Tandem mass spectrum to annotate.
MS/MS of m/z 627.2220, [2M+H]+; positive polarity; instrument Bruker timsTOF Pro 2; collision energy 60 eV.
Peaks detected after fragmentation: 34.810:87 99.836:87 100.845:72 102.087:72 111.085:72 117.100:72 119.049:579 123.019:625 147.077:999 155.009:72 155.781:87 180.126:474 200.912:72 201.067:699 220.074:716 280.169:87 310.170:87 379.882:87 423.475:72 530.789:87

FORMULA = C16H15N3O4
SMILES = O=C(O)c1cnc(C(=O)N2CCCC2c2ccc(O)cc2)cn1
